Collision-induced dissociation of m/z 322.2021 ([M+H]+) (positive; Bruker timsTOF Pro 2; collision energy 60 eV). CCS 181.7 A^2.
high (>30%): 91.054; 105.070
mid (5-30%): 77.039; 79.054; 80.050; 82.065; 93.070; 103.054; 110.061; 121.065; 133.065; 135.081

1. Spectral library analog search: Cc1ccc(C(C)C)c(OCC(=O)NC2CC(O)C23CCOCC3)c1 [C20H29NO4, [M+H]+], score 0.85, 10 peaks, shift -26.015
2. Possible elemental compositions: C11H27N7O2S (+0.4 ppm), C18H27NO4 (+2.5 ppm), C15H31NO4S (-8.0 ppm); 15 CHNOPSFCl formulas within 10 ppm
3. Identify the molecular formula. C18H27NO4
4. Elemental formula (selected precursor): C18H28NO4+
5. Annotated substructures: amide, alcohol, methoxy, benzene ring, pyrrolidine
6. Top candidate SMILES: COC1CC(CO)N(C(=O)COc2cc(C)ccc2C(C)C)C1
